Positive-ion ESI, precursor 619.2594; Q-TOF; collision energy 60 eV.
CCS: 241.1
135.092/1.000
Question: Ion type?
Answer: [2M+H]+
Question: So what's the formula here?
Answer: C13H19N5O2S
Question: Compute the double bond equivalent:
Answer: 7
Question: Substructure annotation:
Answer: sulfonamide; imidazole; pyrazole
Question: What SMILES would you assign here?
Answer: CN(Cc1cn2c(n1)CCCC2)S(=O)(=O)c1cnn(C)c1
